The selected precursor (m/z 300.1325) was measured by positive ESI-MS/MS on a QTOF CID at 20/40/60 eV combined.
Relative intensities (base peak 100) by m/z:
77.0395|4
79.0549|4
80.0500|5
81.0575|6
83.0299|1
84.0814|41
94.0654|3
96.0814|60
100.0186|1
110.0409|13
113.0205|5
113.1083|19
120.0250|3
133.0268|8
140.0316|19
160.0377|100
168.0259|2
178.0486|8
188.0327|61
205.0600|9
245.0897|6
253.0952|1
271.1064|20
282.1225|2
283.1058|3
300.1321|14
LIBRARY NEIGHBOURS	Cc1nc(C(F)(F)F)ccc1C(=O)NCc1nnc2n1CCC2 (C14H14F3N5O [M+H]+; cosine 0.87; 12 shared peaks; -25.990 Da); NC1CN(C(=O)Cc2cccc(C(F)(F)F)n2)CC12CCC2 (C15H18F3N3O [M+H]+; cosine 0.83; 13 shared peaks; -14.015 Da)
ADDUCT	[M+H]+
FORMULA	C14H16F3N3O
GROUPS	amide; primary amine; pyridine; trifluoromethyl
SMILES	NC1CC12CC(NC(=O)Cc1cccc(C(F)(F)F)n1)C2
